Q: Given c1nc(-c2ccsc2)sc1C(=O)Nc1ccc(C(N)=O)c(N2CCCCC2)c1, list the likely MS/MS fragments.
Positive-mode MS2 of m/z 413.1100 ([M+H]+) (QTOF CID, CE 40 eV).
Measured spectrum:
133.064=6
165.978=32
167.994=7
173.108=16
193.974=76
201.103=22
219.137=7
229.098=63
327.014=8
328.021=8
340.022=43
396.084=100
Collision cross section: 212.8
